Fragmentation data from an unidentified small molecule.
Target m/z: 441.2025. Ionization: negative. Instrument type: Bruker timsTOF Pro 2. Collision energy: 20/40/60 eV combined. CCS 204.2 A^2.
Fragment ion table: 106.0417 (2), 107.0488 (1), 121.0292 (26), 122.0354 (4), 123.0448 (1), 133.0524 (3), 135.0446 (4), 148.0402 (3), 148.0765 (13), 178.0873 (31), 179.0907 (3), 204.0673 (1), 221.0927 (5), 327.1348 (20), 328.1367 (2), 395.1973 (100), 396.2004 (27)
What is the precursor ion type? [M+HCOO]-
Molecular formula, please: C23H28N2O4
Annotation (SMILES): O=C(NCc1ccccc1OC1CCCC1)N1CCOC(c2cccc(O)c2)C1
